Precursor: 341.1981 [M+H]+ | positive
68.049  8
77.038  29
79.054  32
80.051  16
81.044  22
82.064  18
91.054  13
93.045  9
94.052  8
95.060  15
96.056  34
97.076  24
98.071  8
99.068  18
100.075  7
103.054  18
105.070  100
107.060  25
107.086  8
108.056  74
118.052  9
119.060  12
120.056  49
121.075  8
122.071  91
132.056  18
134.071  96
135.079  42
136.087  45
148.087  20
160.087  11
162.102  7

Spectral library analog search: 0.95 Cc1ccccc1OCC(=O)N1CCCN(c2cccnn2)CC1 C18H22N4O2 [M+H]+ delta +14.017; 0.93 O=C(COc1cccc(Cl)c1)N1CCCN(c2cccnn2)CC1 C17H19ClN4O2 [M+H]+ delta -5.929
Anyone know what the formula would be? C19H24N4O2
What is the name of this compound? 2-(2,3-dimethylphenoxy)-1-[4-(pyridazin-3-yl)-1,4-diazepan-1-yl]ethan-1-one
SMILES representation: Cc1cccc(OCC(=O)N2CCCN(c3cccnn3)CC2)c1C
Which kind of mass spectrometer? Bruker timsTOF Pro 2
Collision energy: 60 eV
CCS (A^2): 171.1
